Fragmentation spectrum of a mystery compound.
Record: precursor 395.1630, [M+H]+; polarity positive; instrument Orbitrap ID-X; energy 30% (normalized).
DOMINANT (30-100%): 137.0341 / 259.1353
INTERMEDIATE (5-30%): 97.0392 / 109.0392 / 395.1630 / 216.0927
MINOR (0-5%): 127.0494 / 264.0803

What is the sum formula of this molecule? C20H19FN6O2. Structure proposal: O=C(Cn1ncccc1=O)N1CCN(c2ncnc(-c3ccccc3)c2F)CC1.
